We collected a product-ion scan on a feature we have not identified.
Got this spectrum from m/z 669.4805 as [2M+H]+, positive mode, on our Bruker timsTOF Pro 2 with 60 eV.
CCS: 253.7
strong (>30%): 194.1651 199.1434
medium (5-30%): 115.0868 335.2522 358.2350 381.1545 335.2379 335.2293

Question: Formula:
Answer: C18H30N4O2
Question: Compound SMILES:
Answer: CN(Cc1cc(C(C)(C)C)[nH]n1)C1CCN(C2CCOCC2)C1=O
